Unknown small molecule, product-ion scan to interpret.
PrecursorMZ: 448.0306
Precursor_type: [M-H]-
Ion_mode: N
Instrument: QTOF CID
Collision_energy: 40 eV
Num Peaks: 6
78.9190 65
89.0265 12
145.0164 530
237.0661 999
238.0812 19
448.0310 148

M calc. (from [M-H]-): 448.0306 + 1.0073 = 449.0379 Da
Elemental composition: C22H16BrN3O3, +0.8 ppm, RDBE 16.
How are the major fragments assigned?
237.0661 C14H9N2O2-, loss of C8H6BrNO
145.0164 C8H3NO2-, loss of C14H12BrN2O
78.9190 Br-, loss of C22H15N3O3; bromide
Our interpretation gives N-(4-bromo-3-methylphenyl)-1,3-dioxo-2-[(pyridin-4-yl)methyl]-2,3-dihydro-1H-isoindole-5-carboxamide (C22H16BrN3O3): Cc1cc(NC(=O)c2ccc3c(c2)C(=O)N(Cc2ccncc2)C3=O)ccc1Br
